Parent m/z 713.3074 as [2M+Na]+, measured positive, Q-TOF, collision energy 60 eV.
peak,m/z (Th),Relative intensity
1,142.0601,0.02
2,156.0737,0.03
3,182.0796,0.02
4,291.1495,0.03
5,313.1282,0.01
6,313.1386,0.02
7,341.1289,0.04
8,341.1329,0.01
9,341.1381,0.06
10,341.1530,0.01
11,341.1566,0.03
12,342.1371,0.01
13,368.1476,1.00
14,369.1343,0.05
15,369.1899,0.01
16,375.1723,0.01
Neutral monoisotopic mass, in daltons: 345.1590
Give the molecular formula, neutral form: C20H19N5O
Write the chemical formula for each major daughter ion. 368.1476 C20H19N5NaO+; 341.1381 C19H18N4NaO+
Can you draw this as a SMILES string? CC(C)(C#N)c1ccc(NC(=O)c2cn(Cc3ccccc3)nn2)cc1
Which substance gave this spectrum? 1-benzyl-N-[4-(1-cyano-1-methylethyl)phenyl]-1H-1,2,3-triazole-4-carboxamide
